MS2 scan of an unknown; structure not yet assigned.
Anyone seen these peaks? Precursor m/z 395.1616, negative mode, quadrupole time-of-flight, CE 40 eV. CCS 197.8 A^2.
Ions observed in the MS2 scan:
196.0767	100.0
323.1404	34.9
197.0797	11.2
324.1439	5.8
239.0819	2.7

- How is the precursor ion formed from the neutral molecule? [M-H]-
- Formula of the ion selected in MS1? C22H23N2O5-
- What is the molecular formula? C22H24N2O5
- Structure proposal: O=C(O)CCN(CC1CCCO1)C(=O)c1ccc(C(=O)Nc2ccccc2)cc1
